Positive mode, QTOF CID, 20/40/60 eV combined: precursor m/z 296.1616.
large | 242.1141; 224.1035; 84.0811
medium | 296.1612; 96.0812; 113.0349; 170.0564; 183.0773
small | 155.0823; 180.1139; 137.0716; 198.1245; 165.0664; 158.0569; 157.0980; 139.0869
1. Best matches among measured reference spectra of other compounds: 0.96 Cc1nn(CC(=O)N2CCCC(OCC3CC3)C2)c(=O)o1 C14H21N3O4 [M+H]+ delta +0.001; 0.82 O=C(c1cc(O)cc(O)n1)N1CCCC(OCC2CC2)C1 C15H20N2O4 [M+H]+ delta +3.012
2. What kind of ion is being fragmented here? [M+H]+
3. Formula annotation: C14H21N3O4
4. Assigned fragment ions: 242.1141 C10H16N3O4+; 224.1035 C10H14N3O3+; 183.0773 C8H11N2O3+; 180.1139 C9H14N3O+; 170.0564 C6H8N3O3+; 113.0349 C4H5N2O2+; 96.0812 C6H10N+; 84.0811 C5H10N+
5. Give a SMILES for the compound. Cc1nn(CC(=O)N2CCCC(OC3CCC3)C2)c(=O)o1
6. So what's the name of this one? 3-[2-(3-cyclobutoxypiperidin-1-yl)-2-oxoethyl]-5-methyl-2,3-dihydro-1,3,4-oxadiazol-2-one
